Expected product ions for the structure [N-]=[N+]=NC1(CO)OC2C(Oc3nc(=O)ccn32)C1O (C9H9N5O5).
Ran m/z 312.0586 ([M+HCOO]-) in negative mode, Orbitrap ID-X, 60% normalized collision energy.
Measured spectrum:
above 30% of base peak:
41.9981 [CNO-],42.0093 [N3-],44.9978,95.0247 [C4H3N2O-],111.0196 [C4H3N2O2-],125.0352 [C5H5N2O2-]
5-30%:
65.9981,68.0137,71.0134 [C3H3O2-],82.0294,87.0082 [C3H3O3-],94.0294,96.0451,97.0403 [C4H5N2O-],110.0243,112.0036,123.0196 [C5H3N2O2-]
below 5%:
124.0274,153.0300 [C6H5N2O3-]
